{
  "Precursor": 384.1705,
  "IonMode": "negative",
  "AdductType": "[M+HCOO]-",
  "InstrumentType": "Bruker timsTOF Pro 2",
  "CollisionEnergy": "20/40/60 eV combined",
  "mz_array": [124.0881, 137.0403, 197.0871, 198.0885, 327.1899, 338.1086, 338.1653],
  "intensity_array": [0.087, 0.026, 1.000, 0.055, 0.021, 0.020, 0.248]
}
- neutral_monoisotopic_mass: 339.1729
- Molecular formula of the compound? C15H25N5O2S
- In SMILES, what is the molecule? Cc1nsc(N2CCCN(C(=O)NC3CCC(O)CC3)CC2)n1
